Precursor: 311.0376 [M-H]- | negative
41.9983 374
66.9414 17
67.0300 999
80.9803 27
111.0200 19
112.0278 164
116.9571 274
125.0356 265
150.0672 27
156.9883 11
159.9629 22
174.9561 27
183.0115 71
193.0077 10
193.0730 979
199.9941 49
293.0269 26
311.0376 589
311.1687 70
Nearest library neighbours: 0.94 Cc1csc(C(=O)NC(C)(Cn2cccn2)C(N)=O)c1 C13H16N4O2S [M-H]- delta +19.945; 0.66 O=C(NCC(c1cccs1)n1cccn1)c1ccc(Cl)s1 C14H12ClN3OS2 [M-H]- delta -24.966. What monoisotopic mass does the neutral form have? 312.0448. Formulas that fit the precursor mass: C12H13ClN4O2S (+0.3 ppm), C8H16Cl2F2N2O4 (-2.1 ppm), C9H17Cl2F3N2S (+2.3 ppm), C11H11F3O7 (-2.6 ppm), C9H11ClF2N4O4 (+3.8 ppm); 41 CHNOPSFCl formulas within 5 ppm. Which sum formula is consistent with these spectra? C12H13ClN4O2S. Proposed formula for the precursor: C12H12ClN4O2S-. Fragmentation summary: 193.0730 C8H9N4O2-; 67.0300 C3H3N2-; 41.9983 CNO-. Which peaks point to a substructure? 41.9983 = cyanate. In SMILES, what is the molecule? CC(Cn1cccn1)(NC(=O)c1cscc1Cl)C(N)=O. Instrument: Orbitrap ID-X, MSn scans merged into one pseudo-MS2. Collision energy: merged NCE 20/30/40/60.
